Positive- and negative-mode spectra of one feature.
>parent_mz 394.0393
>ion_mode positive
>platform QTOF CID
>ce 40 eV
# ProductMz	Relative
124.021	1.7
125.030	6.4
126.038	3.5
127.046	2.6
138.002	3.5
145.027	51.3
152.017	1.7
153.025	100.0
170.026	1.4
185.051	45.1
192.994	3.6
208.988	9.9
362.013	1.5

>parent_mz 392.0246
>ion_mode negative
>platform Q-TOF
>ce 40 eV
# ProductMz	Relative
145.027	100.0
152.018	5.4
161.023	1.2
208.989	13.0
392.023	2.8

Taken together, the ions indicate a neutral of 393.0320 from 394.0393 as [M+H]+; 393.0319 from 392.0246 as [M-H]-.
Predicted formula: C15H14F3NO4S2
Can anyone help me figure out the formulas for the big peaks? from the [M-H]- precursor, 208.989 C7H4F3O2S-, 152.018 C7H6NOS-, 145.027 C7H4F3-
Structure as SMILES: COC(=O)c1c(NS(=O)(=O)c2ccccc2C(F)(F)F)sc(C)c1C
